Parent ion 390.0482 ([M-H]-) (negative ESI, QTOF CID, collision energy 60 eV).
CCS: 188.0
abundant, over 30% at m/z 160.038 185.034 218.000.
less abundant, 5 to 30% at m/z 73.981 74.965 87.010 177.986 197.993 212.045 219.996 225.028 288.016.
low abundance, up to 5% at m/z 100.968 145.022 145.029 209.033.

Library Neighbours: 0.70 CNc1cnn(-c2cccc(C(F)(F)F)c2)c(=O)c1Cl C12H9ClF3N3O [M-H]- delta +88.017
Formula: C15H13ClF3N3O4
Fragments: 288.016 C11H6ClF3N3O-, 209.033 C10H4F3N2-, 87.010 C3H3O3-
Groups: carboxylic acid; alcohol; benzene ring; trifluoromethyl; aryl chloride
Smiles: CC(O)(CNc1cnn(-c2cccc(C(F)(F)F)c2)c(=O)c1Cl)C(=O)O
